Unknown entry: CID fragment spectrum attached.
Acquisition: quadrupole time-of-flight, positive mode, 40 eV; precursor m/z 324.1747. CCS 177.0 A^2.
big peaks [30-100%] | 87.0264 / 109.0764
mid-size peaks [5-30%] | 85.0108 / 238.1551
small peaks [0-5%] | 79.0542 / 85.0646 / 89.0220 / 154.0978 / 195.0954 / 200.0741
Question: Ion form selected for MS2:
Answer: [M+H]+
Question: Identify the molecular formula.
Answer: C16H25N3O2S
Question: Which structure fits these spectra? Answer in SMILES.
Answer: Cc1cc(C)n(CC(=O)N(CC2CCCO2)C2CCSC2)n1
